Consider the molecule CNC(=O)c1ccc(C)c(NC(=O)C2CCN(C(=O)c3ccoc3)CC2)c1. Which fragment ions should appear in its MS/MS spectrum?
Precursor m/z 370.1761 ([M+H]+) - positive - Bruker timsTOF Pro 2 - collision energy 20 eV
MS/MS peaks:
strong (>30%): 370.1769 339.1344 165.1031 206.0817
medium (5-30%): 258.1609 178.0871 215.1185
weak (<5%): 352.1662 95.0130
Ion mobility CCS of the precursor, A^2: 179.4
